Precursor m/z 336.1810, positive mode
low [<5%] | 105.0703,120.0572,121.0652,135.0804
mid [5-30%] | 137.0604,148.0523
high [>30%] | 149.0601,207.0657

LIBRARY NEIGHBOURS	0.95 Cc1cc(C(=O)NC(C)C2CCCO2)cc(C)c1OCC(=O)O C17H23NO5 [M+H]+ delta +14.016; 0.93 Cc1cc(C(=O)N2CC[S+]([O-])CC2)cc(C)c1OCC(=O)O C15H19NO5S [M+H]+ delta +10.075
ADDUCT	[M+H]+
NEUTRAL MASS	335.1733
CANDIDATE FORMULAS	C19H29NS2 (-1.2 ppm), C18H25NO5 (+1.3 ppm), C13H26ClN5O3 (+3.9 ppm); 28 CHNOPSFCl formulas within 10 ppm
FORMULA	C18H25NO5
PRECURSOR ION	C18H26NO5+
FRAGMENTS	207.0657 C11H11O4+; 149.0601 C9H9O2+; 148.0523 C9H8O2+; 137.0604 C8H9O2+; 135.0804 C9H11O+; 121.0652 C8H9O+; 120.0572 C8H8O+
NAME	2-(4-{[(1S,2S)-2-methoxycyclohexyl]carbamoyl}-2,6-dimethylphenoxy)acetic acid
SMILES	COC1CCCCC1NC(=O)c1cc(C)c(OCC(=O)O)c(C)c1
INSTRUMENT	Bruker timsTOF Pro 2
COLLISION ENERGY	40 eV
CCS	185.8
